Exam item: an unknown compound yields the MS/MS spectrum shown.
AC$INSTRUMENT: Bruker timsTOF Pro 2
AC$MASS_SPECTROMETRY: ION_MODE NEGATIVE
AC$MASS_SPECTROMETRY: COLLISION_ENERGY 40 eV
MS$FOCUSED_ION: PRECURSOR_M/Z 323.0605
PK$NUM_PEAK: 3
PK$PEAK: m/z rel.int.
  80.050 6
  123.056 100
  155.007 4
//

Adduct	[M-H]-
Neutral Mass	324.0677
Precursor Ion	C15H13ClFN2O3-
Fragments	155.007 C8H5ClF-; 123.056 C6H7N2O-; 80.050 C5H6N-
Formula	C15H14ClFN2O3
Rdbe	9
Groups	carboxylic acid; amide; benzene ring; aryl fluoride; aryl chloride
Smiles	Cn1cccc1C(=O)NC(CC(=O)O)c1ccc(Cl)c(F)c1
